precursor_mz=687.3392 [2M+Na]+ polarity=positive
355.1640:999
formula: C18H24N2O4
fragments: 355.1640 C18H24N2NaO4+
instrument: Bruker timsTOF Pro 2
collision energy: stepped 20/40/60 eV
ccs: 255.3
